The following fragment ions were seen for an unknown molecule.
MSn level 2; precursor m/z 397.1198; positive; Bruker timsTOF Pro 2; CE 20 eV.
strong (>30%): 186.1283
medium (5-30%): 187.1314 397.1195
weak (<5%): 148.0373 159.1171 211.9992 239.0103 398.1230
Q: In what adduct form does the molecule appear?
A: [M+H]+
Q: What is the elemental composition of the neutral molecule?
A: C19H19F3N2O2S
Q: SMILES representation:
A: Cc1cc(C)cc(C2=CCN(S(=O)(=O)c3cccnc3C(F)(F)F)CC2)c1
